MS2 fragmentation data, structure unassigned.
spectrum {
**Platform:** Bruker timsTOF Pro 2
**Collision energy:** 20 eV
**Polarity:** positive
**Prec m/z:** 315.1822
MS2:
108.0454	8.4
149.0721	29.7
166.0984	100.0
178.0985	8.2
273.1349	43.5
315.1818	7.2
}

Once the [M+H]+ adduct is accounted for, M = 315.1822 - 1.0073 = 314.1749 Da.
Of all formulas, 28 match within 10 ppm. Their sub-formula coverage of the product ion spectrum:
C10H22N10S -0.1 ppm, 100%
C11H28Cl2N6 -1.0 ppm, 100%
C17H22N4O2 +2.1 ppm, 100%
C15H27N2O3P -3.2 ppm, 100%
C12H23ClN8 +4.8 ppm, 100%
Tied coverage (C17H22N4O2 / C10H22N10S). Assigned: C17H22N4O2 | +2.1 ppm | RDBE 9
Taking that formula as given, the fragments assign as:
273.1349 C14H17N4O2+, loss of propene (C3H6)
178.0985 C9H12N3O+, loss of C8H11NO
166.0984 C8H12N3O+, loss of C9H11NO
149.0721 C8H9N2O+, loss of C9H14N2O
108.0454 C6H6NO+, loss of C11H17N3O
This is 5-cyclopropyl-1-methyl-N-{[6-(propan-2-yloxy)pyridin-3-yl]methyl}-1H-pyrazole-3-carboxamide (C17H22N4O2): CC(C)Oc1ccc(CNC(=O)c2cc(C3CC3)n(C)n2)cn1
